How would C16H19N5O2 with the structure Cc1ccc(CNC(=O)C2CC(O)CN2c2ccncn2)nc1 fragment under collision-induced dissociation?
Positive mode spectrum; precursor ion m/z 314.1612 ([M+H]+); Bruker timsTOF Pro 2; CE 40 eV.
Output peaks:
|m/z|Intensity|assignment|
|:-:|:-:|:-:|
|108.056|4|C5H6N3+|
|120.055|4|C6H6N3+|
|121.063|2||
|136.088|15|C7H10N3+|
|146.072|51|C8H8N3+|
|164.082|100|C8H10N3O+|
Ion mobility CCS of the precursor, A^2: 180.0
